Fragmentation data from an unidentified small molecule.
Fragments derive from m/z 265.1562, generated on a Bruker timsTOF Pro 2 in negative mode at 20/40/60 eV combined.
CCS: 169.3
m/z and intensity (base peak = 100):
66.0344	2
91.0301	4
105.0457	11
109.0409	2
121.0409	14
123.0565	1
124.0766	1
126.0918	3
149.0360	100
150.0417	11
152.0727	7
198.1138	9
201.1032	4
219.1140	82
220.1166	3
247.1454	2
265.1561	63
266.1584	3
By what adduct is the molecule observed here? [M-H]-. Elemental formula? C14H22N2O3. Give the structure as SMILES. c1c[nH]c(C(=O)NCC2(O)CC(OCC)C2(C)C)c1.
